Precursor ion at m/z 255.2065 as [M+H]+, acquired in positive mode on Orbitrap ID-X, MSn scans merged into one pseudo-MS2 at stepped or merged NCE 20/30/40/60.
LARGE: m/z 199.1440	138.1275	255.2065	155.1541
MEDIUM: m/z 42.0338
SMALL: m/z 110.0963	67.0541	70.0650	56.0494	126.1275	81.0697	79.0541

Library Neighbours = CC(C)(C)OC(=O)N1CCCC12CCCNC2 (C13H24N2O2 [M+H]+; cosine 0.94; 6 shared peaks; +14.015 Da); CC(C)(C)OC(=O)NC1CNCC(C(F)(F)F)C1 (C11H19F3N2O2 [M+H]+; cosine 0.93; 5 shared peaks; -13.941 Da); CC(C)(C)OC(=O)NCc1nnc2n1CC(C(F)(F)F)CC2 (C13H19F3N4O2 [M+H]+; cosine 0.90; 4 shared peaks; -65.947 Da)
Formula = C14H26N2O2
Fragments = 199.1440 C10H19N2O2+; 155.1541 C9H19N2+; 138.1275 C9H16N+
Groups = secondary amine; carbamate; piperidine
Smiles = CC(C)(C)OC(=O)N1CCC2(CCNCC2)CC1
